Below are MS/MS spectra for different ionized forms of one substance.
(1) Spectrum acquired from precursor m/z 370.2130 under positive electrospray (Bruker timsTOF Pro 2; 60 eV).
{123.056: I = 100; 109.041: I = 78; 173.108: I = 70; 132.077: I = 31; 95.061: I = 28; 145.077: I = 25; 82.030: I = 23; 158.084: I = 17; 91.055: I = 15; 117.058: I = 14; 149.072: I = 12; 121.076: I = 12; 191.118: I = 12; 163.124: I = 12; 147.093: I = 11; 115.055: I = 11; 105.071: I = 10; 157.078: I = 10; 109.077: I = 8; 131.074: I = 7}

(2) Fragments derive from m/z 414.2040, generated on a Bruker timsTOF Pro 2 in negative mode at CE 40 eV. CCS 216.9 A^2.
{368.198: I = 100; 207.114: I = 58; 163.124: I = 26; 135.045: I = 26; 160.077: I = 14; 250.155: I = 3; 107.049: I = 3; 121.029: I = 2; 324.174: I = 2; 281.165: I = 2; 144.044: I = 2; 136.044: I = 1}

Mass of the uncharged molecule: 369.2057 from 370.2130 as [M+H]+; 369.2058 from 414.2040 as [M+HCOO]-.
Formula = C21H27N3O3
Fragments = from the [M+HCOO]- precursor, 368.198 C21H26N3O3-; 207.114 C11H15N2O2-; 163.124 C10H15N2-; 160.077 C10H10NO-; 135.045 C8H7O2-
Smiles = Cn1cc(C(=O)N2CCOC(c3cccc(O)c3)C2)c(C2CCCCC2)n1
